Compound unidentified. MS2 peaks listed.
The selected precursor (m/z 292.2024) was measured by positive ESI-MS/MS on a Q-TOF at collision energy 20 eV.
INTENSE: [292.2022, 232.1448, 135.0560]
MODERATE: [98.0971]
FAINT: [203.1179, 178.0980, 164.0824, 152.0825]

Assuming [M+H]+, subtracting the adduct gives 292.2024 - 1.0073 = 291.1951 Da for the neutral.
Accurate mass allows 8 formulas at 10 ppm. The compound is C16H25N3O2 (+1.5 ppm, 6 rings plus double bonds).
Fragment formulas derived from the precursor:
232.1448 C13H18N3O+, loss of C3H8O
178.0980 C9H12N3O+, loss of C7H14O
164.0824 C8H10N3O+, loss of C8H16O
135.0560 C7H7N2O+, loss of C9H19NO
98.0971 C6H12N+, loss of C10H14N2O2
Taken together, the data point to CCCOC1CCCN(C(=O)c2n[nH]c3c2CCC3)CC1 (C16H25N3O2).
